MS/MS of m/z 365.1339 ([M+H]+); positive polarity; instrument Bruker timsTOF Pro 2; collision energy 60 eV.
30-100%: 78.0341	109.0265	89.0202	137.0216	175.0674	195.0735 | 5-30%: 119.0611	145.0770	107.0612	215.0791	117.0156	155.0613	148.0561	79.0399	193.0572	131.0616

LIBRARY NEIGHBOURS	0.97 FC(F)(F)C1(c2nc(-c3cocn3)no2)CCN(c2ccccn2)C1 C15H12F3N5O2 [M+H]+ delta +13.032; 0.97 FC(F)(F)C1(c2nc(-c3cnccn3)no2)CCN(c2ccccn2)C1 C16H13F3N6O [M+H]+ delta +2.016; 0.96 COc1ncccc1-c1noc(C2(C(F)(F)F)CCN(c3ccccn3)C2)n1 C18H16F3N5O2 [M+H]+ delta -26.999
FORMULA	C16H15F3N6O
FRAGMENTS	215.0791 C10H10F3N2+, 193.0572 C10H7F2N2+, 109.0265 C4H4F3+, 89.0202 C4H3F2+, 78.0341 C5H4N+
NAME	2-{3-[3-(1-methyl-1H-pyrazol-4-yl)-1,2,4-oxadiazol-5-yl]-3-(trifluoromethyl)pyrrolidin-1-yl}pyridine
SMILES	FC(F)(F)C1(c2nc(-c3cnn(C)c3)no2)CCN(c2ccccn2)C1
